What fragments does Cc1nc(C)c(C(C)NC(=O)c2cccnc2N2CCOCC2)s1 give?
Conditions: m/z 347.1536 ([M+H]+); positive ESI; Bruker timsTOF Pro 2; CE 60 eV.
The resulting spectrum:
s > 30 %: 99.027; 133.076 [C8H9N2+]; 140.053 [C7H10NS+]; 145.076 [C9H9N2+]; 161.071 [C9H9N2O+]
m 5–30 %: 65.039; 78.034 [C5H4N+]; 91.054; 92.050; 97.011 [C5H5S+]; 114.037 [C5H8NS+]; 116.050 [C8H6N+]; 117.058 [C8H7N+]; 118.053 [C7H6N2+]; 119.061 [C7H7N2+]; 135.055 [C7H7N2O+]
Collision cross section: 184.2
